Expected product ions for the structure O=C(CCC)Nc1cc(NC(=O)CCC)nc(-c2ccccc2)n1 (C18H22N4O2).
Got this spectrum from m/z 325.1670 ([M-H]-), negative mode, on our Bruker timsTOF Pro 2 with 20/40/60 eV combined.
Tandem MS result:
325.1670(100); 255.1257(99); 185.0833(74); 144.0568(26); 82.0413(3)
